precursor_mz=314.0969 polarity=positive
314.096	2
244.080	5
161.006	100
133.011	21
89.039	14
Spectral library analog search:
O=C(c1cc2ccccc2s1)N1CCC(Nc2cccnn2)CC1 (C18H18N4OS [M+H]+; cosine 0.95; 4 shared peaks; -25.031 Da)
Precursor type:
[M+H]+
Possible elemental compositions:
C11H10F3N7O (-0.9 ppm), C9H15N9S2 (+1.4 ppm), C16H15N3O2S (+3.6 ppm), C10H20NO8P (-9.7 ppm); 54 CHNOPSFCl formulas within 10 ppm
Formula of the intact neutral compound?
C16H15N3O2S
Annotated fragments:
244.080 C14H14NOS+, 161.006 C9H5OS+, 133.011 C8H5S+
Count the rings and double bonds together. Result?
11
Canonical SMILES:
O=C(c1cc2ccccc2s1)N1CCCCC1c1ncon1
MS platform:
Bruker timsTOF Pro 2
CE:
20/40/60 eV combined
